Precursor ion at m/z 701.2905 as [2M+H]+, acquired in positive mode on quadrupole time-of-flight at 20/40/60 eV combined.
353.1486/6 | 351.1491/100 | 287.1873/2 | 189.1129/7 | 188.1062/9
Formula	C16H22N4O3S
Precursor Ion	C32H45N8O6S2+
Fragments	189.1129 C10H13N4+
Groups	aniline nitrogen; sulfonamide; benzene ring
Smiles	CCn1cnnc1-c1cccc(NS(=O)(=O)CC2CCCCO2)c1
